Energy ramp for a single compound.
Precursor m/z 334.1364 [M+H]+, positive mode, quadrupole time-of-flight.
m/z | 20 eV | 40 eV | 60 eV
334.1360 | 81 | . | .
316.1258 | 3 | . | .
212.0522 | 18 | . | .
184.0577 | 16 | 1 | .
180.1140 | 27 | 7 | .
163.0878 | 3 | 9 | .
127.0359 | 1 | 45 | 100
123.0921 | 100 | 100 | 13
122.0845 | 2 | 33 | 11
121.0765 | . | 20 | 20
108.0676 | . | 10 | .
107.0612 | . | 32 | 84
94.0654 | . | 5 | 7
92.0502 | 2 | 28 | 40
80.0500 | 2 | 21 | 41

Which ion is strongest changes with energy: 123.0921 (C7H11N2+) at the low end, 127.0359 (C7H5F2+) at the high end.
{"fragments": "212.0522 C10H8F2NO2+; 184.0577 C9H8F2NO+; 127.0359 C7H5F2+; 123.0921 C7H11N2+; 121.0765 C7H9N2+; 80.0500 C5H6N+", "formula": "C17H17F2N3O2", "smiles": "CN(Cc1ccncc1)C(=O)CNC(=O)Cc1c(F)cccc1F", "name": "2-(2,6-difluorophenyl)-N-({methyl[(pyridin-4-yl)methyl]carbamoyl}methyl)acetamide"}
